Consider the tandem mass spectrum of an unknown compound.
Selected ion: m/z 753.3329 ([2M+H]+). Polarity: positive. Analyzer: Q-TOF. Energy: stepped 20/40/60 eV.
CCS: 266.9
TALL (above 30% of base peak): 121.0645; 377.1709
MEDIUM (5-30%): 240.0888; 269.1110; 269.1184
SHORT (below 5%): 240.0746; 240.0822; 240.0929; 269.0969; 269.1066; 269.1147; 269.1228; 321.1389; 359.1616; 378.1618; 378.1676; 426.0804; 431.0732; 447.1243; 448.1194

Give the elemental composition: C19H24N2O6. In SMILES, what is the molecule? COc1ccc(CN2CC(C(=O)N3CCOC(CC(=O)O)C3)CC2=O)cc1.
